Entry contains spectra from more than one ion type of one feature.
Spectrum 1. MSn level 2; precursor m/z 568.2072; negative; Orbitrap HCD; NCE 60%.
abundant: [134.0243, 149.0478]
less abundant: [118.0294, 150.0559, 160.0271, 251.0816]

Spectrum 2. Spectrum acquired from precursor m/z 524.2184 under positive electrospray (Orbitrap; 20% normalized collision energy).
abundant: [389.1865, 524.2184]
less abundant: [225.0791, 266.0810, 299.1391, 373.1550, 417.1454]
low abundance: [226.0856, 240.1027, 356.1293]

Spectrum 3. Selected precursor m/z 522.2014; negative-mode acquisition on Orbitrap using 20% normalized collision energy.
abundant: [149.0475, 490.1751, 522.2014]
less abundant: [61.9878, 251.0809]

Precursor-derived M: 523.2090 from 568.2072 as [M+HCOO]-; 523.2111 from 524.2184 as [M+H]+; 523.2087 from 522.2014 as [M-H]-.
Question: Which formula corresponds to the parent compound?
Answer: C31H29N3O5
Question: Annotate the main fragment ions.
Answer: from the [M-H]- precursor, 490.1751 C30H24N3O4-; 251.0809 C15H11N2O2-; 149.0475 C8H7NO2-
Question: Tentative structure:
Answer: COc1ccc(C2Nc3cccc(O)c3C(=O)N2Cc2ccccc2)cc1COc1ccc(NC(C)=O)cc1
